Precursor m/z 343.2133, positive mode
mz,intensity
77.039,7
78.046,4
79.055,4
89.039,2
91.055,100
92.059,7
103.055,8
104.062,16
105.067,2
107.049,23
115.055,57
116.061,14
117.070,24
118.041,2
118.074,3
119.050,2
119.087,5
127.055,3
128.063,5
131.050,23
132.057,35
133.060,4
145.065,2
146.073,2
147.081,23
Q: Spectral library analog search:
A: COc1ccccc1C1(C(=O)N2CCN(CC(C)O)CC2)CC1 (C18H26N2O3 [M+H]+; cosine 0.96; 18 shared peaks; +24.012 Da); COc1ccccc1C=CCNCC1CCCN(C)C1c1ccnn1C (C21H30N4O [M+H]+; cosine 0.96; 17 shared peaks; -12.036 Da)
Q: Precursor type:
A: [M+H]+
Q: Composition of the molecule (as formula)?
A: C19H26N4O2
Q: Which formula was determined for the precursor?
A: C19H27N4O2+
Q: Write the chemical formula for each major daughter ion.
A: 147.081 C10H11O+, 132.057 C7H6N3+, 131.050 C9H7O+, 117.070 C9H9+, 115.055 C9H7+, 107.049 C7H7O+, 104.062 C8H8+, 91.055 C7H7+
Q: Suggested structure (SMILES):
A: C1(O)(Cc2nncn2C)CCCN(CC=Cc2ccccc2OC)C1
Q: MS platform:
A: Bruker timsTOF Pro 2
Q: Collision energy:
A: 60 eV
Q: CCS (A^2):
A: 187.0
